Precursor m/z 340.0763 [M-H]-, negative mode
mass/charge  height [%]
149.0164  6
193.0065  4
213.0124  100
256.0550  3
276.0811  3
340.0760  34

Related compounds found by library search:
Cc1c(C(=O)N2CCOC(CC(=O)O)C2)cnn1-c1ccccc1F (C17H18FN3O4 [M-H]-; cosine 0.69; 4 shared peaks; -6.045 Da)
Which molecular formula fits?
C16H17ClFNO4
Annotate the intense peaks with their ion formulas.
256.0550 C12H12ClFNO2-; 149.0164 C9H6Cl-
Detected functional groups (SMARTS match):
carboxylic acid, amide, benzene ring, morpholine, aryl fluoride, aryl chloride
Q: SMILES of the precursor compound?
O=C(O)CC1CN(C(=O)C2CC2c2c(F)cccc2Cl)CCO1
Instrument:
Bruker timsTOF Pro 2
Which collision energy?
stepped 20/40/60 eV
CCS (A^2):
177.2
